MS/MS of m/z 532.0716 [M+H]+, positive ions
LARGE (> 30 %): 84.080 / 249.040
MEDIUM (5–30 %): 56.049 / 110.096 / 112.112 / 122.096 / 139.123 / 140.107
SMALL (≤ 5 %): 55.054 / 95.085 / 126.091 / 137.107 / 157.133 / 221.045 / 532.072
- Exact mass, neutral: 531.0631
- Suggest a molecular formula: C21H21F3IN3O2
- Which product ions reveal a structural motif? 84.080 = tetrahydropyridinium (piperidine type)
- Suggested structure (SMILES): O=C(c1ccc(F)c(F)c1Nc1ccc(I)cc1F)N1CC(O)(C2CCCCN2)C1
- Name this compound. Cobimetinib
- Which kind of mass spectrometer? Orbitrap ID-X
- Energy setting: merged NCE 20/30/60
